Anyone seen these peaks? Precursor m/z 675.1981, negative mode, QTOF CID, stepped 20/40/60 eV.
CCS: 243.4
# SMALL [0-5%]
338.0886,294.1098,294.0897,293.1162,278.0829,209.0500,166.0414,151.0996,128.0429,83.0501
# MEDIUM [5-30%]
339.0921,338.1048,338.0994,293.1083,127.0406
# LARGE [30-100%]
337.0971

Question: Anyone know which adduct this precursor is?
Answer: [2M-H]-
Question: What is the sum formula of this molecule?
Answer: C16H19ClN2O4
Question: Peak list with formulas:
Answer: 127.0406 C6H7O3-
Question: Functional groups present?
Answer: carboxylic acid; amide; lactam; benzene ring; piperazine; aryl chloride
Question: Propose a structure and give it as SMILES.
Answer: CC(C)(CC(=O)N1CCNC(=O)C1c1ccccc1Cl)C(=O)O
Question: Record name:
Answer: 4-[2-(2-chlorophenyl)-3-oxopiperazin-1-yl]-2,2-dimethyl-4-oxobutanoic acid
